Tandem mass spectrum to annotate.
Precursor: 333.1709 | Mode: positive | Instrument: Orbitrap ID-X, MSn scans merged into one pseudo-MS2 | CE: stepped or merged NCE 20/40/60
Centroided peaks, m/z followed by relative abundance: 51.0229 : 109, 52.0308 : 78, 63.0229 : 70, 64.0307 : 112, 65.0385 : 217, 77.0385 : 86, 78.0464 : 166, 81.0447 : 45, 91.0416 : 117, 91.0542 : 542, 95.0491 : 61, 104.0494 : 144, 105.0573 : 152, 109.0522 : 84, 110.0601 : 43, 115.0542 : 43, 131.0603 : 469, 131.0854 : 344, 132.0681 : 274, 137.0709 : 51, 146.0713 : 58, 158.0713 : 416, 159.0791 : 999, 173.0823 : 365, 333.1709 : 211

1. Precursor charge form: [M+H]+
2. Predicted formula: C20H20N4O
3. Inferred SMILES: Cc1ccccc1C1(C(=O)NCc2ccc(-n3ccnc3)nc2)CC1
